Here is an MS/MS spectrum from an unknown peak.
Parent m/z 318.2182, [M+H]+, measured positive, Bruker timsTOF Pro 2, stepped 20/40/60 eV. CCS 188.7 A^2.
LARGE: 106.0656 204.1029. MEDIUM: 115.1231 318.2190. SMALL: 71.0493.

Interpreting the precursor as [M+H]+ gives M = 318.2182 - 1.0073, i.e. 317.2109 Da.
Mass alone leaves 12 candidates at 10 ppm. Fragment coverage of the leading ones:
C18H27N3O2 +1.9 ppm, 100%
C8H25F2N9O2 +3.1 ppm, 60%
C11H24FN9O +6.7 ppm, 43%
Since C18H27N3O2 explains more fragment intensity than any rival, it was chosen (+1.9 ppm, RDBE 7).
Sub-formulas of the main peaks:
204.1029 C12H14NO2+, loss of C6H14N2
115.1231 C6H15N2+, loss of C12H13NO2
106.0656 C7H8N+, loss of C11H20N2O2
71.0493 C4H7O+, loss of C14H21N3O
Fragments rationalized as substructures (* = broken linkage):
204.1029 *Cc1ccc(NC(=O)C2CCCO2)cc1
115.1231 *N1CCN(CC)CC1
106.0656 *Cc1ccc(N*)cc1
71.0493 *C1CCCO1
Confirmed: C1(C(=O)Nc2ccc(CN3CCN(CC)CC3)cc2)CCCO1 (C18H27N3O2).
